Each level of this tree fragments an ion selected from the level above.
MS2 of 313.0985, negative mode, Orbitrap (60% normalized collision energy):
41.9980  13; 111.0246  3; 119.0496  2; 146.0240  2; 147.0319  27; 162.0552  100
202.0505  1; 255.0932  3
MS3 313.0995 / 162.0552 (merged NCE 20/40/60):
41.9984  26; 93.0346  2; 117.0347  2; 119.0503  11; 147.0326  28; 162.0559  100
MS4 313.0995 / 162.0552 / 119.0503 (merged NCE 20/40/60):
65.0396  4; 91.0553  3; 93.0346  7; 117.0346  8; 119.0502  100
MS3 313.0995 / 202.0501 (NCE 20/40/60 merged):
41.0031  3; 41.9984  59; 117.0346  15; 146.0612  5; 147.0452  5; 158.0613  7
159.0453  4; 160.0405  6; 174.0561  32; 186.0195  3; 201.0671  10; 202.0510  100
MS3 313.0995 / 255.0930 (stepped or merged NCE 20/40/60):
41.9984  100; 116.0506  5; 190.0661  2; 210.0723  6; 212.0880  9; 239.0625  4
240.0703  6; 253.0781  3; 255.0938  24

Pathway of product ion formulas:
C17H14FN2O3-, minus C8H6FNO gives C9H8NO2-, minus CHNO gives C8H7O-
C17H14FN2O3-, minus C6H6FN gives C11H8NO3-
C17H14FN2O3-, minus C2H2O2 gives C15H12FN2O-
ADDUCT: [M-H]-
FORMULA: C17H15FN2O3
SMILES: O=C(COc1cccc2c1CCNC2=O)Nc1ccc(F)cc1
